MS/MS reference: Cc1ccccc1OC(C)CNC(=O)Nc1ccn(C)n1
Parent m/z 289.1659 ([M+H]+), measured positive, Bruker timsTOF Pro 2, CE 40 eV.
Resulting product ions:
181.109: I = 4
124.051: I = 100
98.071: I = 17
97.064: I = 4
96.056: I = 10
81.045: I = 2
CCS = 167.8
